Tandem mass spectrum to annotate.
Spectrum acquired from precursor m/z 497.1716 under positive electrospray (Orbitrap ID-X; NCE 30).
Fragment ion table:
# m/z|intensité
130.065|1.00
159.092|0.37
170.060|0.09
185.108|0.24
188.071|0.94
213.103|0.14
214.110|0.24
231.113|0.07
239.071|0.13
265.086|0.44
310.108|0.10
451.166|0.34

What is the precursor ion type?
[M+H]+
Which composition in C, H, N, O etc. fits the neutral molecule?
C29H24N2O6
Annotated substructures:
carboxylic acid; amide; benzene ring; indole
Structure, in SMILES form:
CC(Oc1ccc2c(-c3ccccc3)cc(=O)oc2c1)C(=O)NC(Cc1c[nH]c2ccccc12)C(=O)O
Chemical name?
EiM07-19711
